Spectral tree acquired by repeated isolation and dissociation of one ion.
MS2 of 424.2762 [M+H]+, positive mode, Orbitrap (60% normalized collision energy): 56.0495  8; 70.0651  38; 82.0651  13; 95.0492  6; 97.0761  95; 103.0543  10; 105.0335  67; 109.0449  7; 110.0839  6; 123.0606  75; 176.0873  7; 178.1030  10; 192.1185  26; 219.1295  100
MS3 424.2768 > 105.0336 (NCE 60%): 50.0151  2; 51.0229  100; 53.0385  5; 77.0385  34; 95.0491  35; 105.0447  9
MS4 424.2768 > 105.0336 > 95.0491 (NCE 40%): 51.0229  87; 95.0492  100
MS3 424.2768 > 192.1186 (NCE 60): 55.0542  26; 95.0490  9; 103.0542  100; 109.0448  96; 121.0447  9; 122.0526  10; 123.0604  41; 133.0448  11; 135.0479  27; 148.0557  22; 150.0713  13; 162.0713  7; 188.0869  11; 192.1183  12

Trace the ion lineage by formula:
C26H35FN3O+ -(C19H30FN3)-> C7H5O+
C26H35FN3O+ -(C14H20N2O)-> C12H15FN+
{"formula": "C26H34FN3O", "smiles": "CC(CN1CCN(CC(c2ccc(F)cc2)N2CCCC2)CC1)C(=O)c1ccccc1", "name": "3-{4-[2-(4-fluorophenyl)-2-(1-pyrrolidinyl)ethyl]-1-piperazinyl}-2-methyl-1-phenyl-1-propanone"}
